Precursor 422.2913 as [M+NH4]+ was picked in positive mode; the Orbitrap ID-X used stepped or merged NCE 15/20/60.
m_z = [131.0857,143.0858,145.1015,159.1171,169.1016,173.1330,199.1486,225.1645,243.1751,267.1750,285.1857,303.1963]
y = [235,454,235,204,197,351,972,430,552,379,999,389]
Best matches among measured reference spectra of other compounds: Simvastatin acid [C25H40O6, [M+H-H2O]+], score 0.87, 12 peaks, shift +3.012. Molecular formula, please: C24H36O5. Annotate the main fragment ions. 285.1857 C19H25O2+, 243.1751 C17H23O+, 225.1645 C17H21+, 199.1486 C15H19+, 143.0858 C11H11+. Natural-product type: Polyketides; Cyclic polyketides. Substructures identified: ester, lactone, alcohol. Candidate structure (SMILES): CCC(C)C(=O)OC1CC(C)C=C2C=CC(C)C(CCC3CC(O)CC(=O)O3)C21. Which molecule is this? lovastatin. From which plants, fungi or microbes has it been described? Aspergillus terreus, Monascus ruber, Monascus purpureus, among others.
